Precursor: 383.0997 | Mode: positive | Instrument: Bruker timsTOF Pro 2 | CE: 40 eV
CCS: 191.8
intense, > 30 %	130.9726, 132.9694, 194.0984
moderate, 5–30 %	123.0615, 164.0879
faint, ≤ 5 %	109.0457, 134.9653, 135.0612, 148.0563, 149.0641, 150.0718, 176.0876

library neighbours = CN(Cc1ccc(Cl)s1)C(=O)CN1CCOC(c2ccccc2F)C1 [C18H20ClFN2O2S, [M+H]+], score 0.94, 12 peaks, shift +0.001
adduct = [M+H]+
neutral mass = 382.0918
formula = C18H20ClFN2O2S
fragments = 194.0984 C11H13FNO+, 164.0879 C10H11FN+, 123.0615 C8H8F+
smiles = CN(Cc1ccc(Cl)s1)C(=O)CN1CCOC(c2ccc(F)cc2)C1
